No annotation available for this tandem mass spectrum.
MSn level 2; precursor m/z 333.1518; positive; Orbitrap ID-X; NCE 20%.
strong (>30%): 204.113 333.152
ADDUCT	[M+H]+
FORMULA	C17H18F2N4O
SMILES	Cc1ccc(N2CCCC(C(=O)Nc3ccc(F)cc3F)C2)nn1
